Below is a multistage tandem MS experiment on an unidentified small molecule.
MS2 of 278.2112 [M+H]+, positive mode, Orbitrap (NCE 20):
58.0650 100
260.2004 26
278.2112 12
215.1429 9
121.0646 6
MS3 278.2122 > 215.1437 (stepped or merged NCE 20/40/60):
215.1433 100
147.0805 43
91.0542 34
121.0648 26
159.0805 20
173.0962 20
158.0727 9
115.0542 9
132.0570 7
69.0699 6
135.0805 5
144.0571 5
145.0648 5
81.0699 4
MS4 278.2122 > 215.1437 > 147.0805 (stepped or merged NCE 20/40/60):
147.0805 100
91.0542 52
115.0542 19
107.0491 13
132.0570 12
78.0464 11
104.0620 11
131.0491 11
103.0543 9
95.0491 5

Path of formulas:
C17H28NO2+ -(C2H9NO)-> C15H19O+ -(C5H8)-> C10H11O+
FORMULA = C17H27NO2
CLASS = Benzenoids > Phenol ethers > Anisoles
SMILES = COc1ccc(C(CN(C)C)C2(O)CCCCC2)cc1
NAME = venlafaxine
